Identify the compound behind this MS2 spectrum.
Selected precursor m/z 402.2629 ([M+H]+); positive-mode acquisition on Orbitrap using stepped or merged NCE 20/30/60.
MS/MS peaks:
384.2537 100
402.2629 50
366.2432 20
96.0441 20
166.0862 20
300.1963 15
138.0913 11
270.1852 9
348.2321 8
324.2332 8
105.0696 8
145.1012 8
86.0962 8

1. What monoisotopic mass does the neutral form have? 401.2566
2. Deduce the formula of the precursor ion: C24H36NO4+
3. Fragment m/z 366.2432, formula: C24H32NO2+
4. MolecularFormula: C24H35NO4
5. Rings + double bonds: 8
6. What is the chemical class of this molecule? Alkaloids and derivatives > Cytochalasans > Aspochalasins
7. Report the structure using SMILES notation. CC1=CC2C3C4OC(C)(CCC4O)C3CC(=O)C23C(=O)NC(CC(C)C)C3C1C
